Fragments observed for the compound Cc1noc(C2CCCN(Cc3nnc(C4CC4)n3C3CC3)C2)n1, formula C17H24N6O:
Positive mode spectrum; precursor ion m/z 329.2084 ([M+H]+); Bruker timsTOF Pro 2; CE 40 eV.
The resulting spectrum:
> 30 % | 180.1138 [C9H14N3O+]
5–30 % | 124.0766 [C7H10NO+] 137.0718 [C7H9N2O+]
≤ 5 % | 96.0816 [C6H10N+] 162.1037 [C9H12N3+]
Collision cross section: 179.2
